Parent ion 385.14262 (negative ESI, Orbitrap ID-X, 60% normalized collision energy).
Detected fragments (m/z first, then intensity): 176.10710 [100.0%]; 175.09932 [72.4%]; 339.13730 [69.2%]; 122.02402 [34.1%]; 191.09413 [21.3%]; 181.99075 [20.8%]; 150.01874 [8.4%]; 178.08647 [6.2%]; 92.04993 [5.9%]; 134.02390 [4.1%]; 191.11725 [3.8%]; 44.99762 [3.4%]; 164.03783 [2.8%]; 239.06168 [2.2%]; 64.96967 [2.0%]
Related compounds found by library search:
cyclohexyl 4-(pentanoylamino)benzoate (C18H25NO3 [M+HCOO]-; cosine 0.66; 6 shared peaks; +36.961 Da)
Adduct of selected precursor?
[M+HCOO]-
Formula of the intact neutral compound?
C16H24N2O4S
Key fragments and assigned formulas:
339.13730 C16H23N2O4S-, 181.99075 C7H4NO3S-, 176.10710 C11H14NO-, 92.04993 C6H6N-
Double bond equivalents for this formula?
6
Canonical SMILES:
CC(C)(C)C(=O)Nc1ccc(S(=O)(=O)NCC2CCCO2)cc1
